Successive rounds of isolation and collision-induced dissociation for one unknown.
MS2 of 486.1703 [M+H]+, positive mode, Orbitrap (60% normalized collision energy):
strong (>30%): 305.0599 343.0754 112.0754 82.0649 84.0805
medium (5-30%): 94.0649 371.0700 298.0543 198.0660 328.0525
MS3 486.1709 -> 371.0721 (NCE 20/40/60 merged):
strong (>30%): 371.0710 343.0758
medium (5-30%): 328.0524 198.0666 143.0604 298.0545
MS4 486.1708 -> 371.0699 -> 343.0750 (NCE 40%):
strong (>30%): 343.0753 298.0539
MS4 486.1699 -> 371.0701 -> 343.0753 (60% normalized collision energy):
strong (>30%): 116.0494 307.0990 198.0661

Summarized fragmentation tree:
C24H26ClFN5O3+ -(C3H14FNO2)-> C21H12ClN4O+ -(CO)-> C20H12ClN4+
C24H26ClFN5O3+ -(C6H13NO)-> C18H13ClFN4O2+ -(CO)-> C17H13ClFN4O+
- Candidate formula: C24H25ClFN5O3
- Output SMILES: CN(C)CC=CC(=O)Nc1cc2c(Nc3ccc(F)c(Cl)c3)ncnc2cc1OC1CCOC1
- Best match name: Afatinib
